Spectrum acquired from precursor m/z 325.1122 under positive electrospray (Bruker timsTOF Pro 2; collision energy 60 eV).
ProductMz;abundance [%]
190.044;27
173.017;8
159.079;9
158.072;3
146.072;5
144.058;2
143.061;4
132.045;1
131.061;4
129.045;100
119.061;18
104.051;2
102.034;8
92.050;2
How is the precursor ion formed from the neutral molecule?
[M+H]+
Give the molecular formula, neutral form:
C17H16N4OS
Proposed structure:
Nc1nc(CSCC(=O)Nc2ccccc2)nc2ccccc12
Known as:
2-{[(4-aminoquinazolin-2-yl)methyl]sulfanyl}-N-phenylacetamide
